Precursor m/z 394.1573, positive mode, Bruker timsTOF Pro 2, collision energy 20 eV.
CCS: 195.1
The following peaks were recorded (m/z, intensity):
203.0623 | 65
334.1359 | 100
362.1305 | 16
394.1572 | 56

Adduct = [M+H]+
Neutral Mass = 393.1489
Candidate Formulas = C19H21F2N3O4 (0.0 ppm), C11H23ClF3N7O3 (-0.7 ppm), C22H20FN3O3 (+2.9 ppm), C18H16FN9O (+9.8 ppm); 118 CHNOPSFCl formulas within 10 ppm
Formula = C22H20FN3O3
Fragments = 362.1305 C21H17FN3O2+, 334.1359 C20H17FN3O+, 203.0623 C11H8FN2O+
Groups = ester; amide; methoxy; benzene ring; pyrazole; aryl fluoride
Smiles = c1c(F)cccc1-n1nc(C(=O)N2Cc3ccccc3CC2C(=O)OC)cc1C
